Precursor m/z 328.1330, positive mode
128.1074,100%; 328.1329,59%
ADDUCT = [M+H]+
NEUTRAL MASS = 327.1253
FORMULA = C14H21N3O4S
FRAGMENTS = 128.1074 C7H14NO+
SMILES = C(=O)(Nc1ccc(S(N)(=O)=O)cc1)C(C)N1CCOC(C)C1
NAME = 2-(2-methylmorpholin-4-yl)-N-(4-sulfamoylphenyl)propanamide
INSTRUMENT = Bruker timsTOF Pro 2
COLLISION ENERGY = 20 eV
CCS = 184.8
